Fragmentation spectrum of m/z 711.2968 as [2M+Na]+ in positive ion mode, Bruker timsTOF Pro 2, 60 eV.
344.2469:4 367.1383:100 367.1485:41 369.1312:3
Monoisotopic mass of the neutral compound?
344.1532
Which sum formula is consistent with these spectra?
C15H20N8S
What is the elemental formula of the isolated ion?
C30H40N16NaS2+
